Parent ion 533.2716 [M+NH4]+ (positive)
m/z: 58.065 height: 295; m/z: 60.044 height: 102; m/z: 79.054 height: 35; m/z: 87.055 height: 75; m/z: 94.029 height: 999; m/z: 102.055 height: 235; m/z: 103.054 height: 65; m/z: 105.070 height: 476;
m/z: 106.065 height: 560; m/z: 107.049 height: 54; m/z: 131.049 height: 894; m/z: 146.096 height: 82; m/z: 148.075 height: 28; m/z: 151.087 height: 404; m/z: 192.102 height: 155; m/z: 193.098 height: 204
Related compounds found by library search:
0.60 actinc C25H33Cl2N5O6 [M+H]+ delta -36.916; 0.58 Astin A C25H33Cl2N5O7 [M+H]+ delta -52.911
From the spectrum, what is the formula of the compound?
C25H33N5O7
How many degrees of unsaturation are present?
12
What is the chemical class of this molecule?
Hybrid peptides
Q: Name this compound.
Asterinin D
Translate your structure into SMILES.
O=C(NC(CC)C(=O)NC(CO)C(=O)NC(CC(=O)NC(CC)C(=O)O)c1ccccc1)c1ccc[nH]1
Instrument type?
Orbitrap ID-X
Collision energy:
60% (normalized)
